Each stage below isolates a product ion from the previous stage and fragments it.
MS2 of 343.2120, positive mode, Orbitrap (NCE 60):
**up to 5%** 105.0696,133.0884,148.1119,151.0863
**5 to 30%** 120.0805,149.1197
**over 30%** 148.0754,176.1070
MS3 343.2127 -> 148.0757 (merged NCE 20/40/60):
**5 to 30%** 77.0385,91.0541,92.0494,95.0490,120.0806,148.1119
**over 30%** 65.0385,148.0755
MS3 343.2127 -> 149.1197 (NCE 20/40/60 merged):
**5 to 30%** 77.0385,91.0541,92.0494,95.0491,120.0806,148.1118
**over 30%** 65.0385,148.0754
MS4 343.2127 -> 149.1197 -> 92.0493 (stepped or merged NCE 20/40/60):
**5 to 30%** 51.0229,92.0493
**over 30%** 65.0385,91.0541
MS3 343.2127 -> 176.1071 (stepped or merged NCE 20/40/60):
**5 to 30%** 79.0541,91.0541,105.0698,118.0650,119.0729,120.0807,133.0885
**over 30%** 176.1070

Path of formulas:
C19H27N4O2+ -(C10H17N3O)-> C9H10NO+
C19H27N4O2+ -(C9H12N3O2)-> C10H15N+ -(C4H9)-> C6H6N+
C19H27N4O2+ -(C8H13N3O)-> C11H14NO+
Name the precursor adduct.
[M+H]+
Give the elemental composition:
C19H26N4O2
Predicted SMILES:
CCN(CC)c1ccc(C(=O)N2CCC(c3cc(N)on3)CC2)cc1
Give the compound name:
3-{1-[4-(DIETHYLAMINO)BENZOYL]PIPERIDIN-4-YL}-1,2-OXAZOL-5-AMINE
